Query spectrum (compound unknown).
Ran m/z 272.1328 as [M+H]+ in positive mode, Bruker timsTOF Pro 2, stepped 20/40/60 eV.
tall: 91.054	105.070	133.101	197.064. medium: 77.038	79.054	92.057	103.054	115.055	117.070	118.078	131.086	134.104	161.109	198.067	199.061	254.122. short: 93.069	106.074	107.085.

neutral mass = 271.1242
fragments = 254.122 C13H20NO2S+, 197.064 C10H13O2S+, 133.101 C10H13+, 117.070 C9H9+, 77.038 C6H5+
formula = C13H21NO3S
smiles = CC(O)CNS(=O)(=O)c1ccc(C(C)(C)C)cc1
name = 4-tert-butyl-N-(2-hydroxypropyl)benzene-1-sulfonamide
